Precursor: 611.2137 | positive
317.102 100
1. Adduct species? [2M+Na]+
2. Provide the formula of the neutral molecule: C16H14N4O2
3. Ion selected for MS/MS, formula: C32H28N8NaO4+
4. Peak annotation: 317.102 C16H14N4NaO2+
5. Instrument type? Bruker timsTOF Pro 2
6. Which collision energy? 40 eV
7. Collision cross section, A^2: 255.7
